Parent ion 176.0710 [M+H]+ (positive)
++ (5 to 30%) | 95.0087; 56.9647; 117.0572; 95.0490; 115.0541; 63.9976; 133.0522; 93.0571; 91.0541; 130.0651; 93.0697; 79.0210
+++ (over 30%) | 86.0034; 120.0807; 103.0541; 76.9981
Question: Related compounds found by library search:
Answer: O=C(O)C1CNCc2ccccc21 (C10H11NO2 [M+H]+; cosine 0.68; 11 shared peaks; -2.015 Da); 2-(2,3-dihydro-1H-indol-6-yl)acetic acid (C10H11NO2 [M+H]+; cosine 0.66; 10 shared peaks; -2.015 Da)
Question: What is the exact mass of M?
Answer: 175.0633
Question: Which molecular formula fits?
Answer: C10H9NO2
Question: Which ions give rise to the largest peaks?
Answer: 133.0522 C8H7NO+; 130.0651 C9H8N+; 117.0572 C8H7N+; 115.0541 C9H7+; 103.0541 C8H7+
Question: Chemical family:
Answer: Phenylpropanoids and polyketides > Coumarins and derivatives
Question: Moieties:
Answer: aniline nitrogen; benzene ring
Question: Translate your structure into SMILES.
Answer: Cc1cc(=O)oc2cc(N)ccc12
Question: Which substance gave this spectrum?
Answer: 7-Amino-4-methylcoumarin
Question: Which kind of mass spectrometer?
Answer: Orbitrap ID-X
Question: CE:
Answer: NCE 60
